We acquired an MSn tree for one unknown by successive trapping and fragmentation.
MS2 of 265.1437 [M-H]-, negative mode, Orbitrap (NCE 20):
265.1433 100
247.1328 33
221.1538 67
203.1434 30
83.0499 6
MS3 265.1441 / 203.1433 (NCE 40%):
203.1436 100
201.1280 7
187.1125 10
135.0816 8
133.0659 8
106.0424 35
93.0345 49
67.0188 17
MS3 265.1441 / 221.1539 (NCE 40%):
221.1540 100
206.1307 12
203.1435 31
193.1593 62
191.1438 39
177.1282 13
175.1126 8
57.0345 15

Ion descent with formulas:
C15H21O4-, minus CH2O3 gives C14H19O-
C15H21O4-, minus CO2 gives C14H21O2-
{"formula": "C15H22O4", "smiles": "C1CC(C)C2(C)CC3=C(C)C(=O)OC3(O)C(O)C2C1"}
